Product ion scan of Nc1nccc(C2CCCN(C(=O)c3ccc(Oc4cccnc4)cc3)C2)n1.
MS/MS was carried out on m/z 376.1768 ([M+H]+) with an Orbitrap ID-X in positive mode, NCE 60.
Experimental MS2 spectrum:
MINOR | 188.0703
MODERATE | 115.0538 141.0569 142.0647 170.0597
MAJOR | 198.0545
